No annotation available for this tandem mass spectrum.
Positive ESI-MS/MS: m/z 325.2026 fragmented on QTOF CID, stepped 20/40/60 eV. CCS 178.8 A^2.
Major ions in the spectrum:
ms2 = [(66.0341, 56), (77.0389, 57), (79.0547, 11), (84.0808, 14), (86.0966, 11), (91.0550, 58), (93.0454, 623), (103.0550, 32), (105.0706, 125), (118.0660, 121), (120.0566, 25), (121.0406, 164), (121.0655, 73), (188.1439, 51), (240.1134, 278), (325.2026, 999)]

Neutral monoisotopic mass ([M+H]+): 325.2026 - 1.0073 = 324.1953 Da
Of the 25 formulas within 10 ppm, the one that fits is C19H24N4O (+1.0 ppm, RDBE 10).
Explained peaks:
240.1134 C14H14N3O+, loss of piperidine (C5H11N)
121.0406 C6H5N2O+, loss of C13H20N2
118.0660 C8H8N+, loss of C11H17N3O
105.0706 C8H9+, loss of C11H16N4O
93.0454 C5H5N2+, loss of C14H20N2O
91.0550 C7H7+, loss of C12H18N4O; benzyl/tropylium
77.0389 C6H5+, loss of C13H20N4O; phenyl
Assign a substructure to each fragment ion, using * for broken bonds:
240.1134 *Cc1ccccc1CNC(=O)c1cnc(C)cn1
121.0406 *C(=O)c1cnc(C)cn1
118.0660 *Cc1ccccc1CN*
105.0706 *Cc1ccccc1C*
Taken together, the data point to Cc1cnc(C(=O)NCc2ccccc2CN2CCCCC2)cn1 (C19H24N4O).
